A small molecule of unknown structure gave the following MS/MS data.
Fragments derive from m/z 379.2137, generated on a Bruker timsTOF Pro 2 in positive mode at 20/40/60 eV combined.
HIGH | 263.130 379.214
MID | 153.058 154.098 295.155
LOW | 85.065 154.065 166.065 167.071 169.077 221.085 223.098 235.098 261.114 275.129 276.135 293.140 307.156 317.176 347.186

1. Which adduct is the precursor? [M+H]+
2. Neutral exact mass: 378.2056
3. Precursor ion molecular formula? C22H27N4O2+
4. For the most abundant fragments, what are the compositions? 295.155 C17H19N4O+; 263.130 C16H15N4+; 261.114 C16H13N4+; 221.085 C13H9N4+; 154.098 C7H12N3O+
5. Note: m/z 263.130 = C16H15N4+
6. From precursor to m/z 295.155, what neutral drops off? C5H8O
7. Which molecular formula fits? C22H26N4O2
8. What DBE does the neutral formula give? 12
9. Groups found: methoxy, aniline nitrogen, benzene ring, pyrrolidine
10. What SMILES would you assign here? COC1CCN(c2nnc(-c3cccc4ccccc34)n2CC2CCOC2)C1
